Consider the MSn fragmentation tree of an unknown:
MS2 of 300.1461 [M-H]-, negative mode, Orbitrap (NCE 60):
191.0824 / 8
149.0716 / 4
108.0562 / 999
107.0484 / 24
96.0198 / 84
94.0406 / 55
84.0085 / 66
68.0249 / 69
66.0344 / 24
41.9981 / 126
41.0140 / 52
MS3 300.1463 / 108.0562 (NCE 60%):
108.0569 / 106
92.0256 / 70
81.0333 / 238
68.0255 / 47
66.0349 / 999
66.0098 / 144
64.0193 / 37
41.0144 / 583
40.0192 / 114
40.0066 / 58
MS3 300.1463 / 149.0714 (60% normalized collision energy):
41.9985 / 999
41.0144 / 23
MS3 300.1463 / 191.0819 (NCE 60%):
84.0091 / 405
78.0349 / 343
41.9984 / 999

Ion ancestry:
C15H18N5O2-, minus C10H12N2O2 gives C5H6N3-
C15H18N5O2-, minus C7H9N3O gives C8H9N2O-
C15H18N5O2-, minus C5H7N3 gives C10H11N2O2-
Which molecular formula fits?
C15H19N5O2
Give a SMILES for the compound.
N(CC1CCC(c2ncn[nH]2)O1)C(=O)c1ccncc1CC
